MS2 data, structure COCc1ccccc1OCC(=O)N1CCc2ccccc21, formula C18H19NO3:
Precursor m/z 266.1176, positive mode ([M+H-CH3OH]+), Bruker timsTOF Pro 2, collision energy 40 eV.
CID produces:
132.081:100 117.059:23 91.055:21 130.066:12 105.071:11 160.077:5 115.055:5 107.050:4 79.056:3 103.055:3 121.066:3 77.040:2 222.092:2
